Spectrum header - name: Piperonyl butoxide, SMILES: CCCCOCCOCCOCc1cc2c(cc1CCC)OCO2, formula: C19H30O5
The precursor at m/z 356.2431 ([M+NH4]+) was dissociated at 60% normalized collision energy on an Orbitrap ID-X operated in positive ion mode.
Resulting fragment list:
(79.054 0.03)[C6H7+] (91.054 0.42)[C7H7+] (93.069 0.02)[C7H9+] (117.070 0.14)[C9H9+] (119.085 1.00)[C9H11+] (129.070 0.06)[C10H9+] (136.052 0.04)[C8H8O2+] (147.080 0.36)[C10H11O+] (149.059 0.54)[C9H9O2+] (177.091 0.11)[C11H13O2+]
